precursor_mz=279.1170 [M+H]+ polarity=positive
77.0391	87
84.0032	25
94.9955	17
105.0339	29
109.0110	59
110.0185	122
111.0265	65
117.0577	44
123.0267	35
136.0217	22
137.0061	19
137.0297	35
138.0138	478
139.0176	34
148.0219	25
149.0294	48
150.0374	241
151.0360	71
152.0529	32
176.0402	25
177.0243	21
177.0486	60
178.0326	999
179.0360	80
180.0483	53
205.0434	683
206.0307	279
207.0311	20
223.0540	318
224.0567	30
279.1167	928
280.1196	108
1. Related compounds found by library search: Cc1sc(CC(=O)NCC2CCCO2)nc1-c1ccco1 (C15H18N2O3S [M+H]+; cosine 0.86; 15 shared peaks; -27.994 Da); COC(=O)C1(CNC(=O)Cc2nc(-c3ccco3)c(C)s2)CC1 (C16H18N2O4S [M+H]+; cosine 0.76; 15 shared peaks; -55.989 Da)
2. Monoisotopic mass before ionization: 278.1089
3. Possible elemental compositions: C7H18N8S2 (+0.5 ppm), C22H14 (+0.6 ppm), C14H15F5 (+1.2 ppm), C14H18N2O2S (+3.0 ppm), C11H17ClF2N4 (-4.5 ppm); 28 CHNOPSFCl formulas within 10 ppm
4. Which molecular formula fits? C14H18N2O2S
5. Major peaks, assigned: 223.0540 C10H11N2O2S+, 205.0434 C10H9N2OS+, 178.0326 C9H8NOS+
6. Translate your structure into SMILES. CCC(C)NC(=O)Cc1nc(-c2ccco2)c(C)s1
7. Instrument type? Bruker timsTOF Pro 2
8. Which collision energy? 20/40/60 eV combined
